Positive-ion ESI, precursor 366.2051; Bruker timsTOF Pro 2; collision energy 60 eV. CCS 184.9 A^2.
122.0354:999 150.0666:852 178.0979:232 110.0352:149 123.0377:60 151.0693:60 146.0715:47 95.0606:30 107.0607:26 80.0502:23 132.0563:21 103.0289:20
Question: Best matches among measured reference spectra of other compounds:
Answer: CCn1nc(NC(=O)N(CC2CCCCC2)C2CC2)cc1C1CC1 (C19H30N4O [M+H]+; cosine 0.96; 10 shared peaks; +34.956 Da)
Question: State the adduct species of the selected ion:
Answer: [M+H]+
Question: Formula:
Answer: C19H23N7O
Question: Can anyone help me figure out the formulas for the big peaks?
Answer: 178.0979 C9H12N3O+, 150.0666 C7H8N3O+, 146.0715 C8H8N3+, 95.0606 C5H7N2+
Question: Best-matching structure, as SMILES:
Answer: N#Cc1ccc(N2CCN(C(=O)Nc3cc(C4CC4)n(CC)n3)CC2)nc1
Question: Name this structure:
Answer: 4-(5-cyanopyridin-2-yl)-N-(5-cyclopropyl-1-ethyl-1H-pyrazol-3-yl)piperazine-1-carboxamide
